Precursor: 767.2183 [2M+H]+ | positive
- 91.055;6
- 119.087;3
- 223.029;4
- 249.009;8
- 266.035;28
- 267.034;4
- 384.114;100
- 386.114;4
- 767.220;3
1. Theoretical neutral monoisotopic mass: 383.1052
2. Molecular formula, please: C18H17N5O3S
3. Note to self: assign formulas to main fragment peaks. 91.055 C7H7+
4. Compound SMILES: CC(CNC(=O)c1nc2n(n1)-c1ccccc1S(=O)(=O)N2)c1ccccc1
5. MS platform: Bruker timsTOF Pro 2
6. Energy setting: 20/40/60 eV combined
7. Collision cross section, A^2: 267.9
